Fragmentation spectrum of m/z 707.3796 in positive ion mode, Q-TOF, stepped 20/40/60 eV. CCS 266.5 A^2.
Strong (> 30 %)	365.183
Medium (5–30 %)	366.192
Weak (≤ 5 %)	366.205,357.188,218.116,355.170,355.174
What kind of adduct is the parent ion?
[2M+Na]+
Neutral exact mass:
342.1943
Give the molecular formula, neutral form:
C20H26N2O3
Elemental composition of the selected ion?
C40H52N4NaO6+
Inferred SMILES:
O=C1CC2(CCCC2)C(=O)N1CC(O)CN1CCc2ccccc2C1
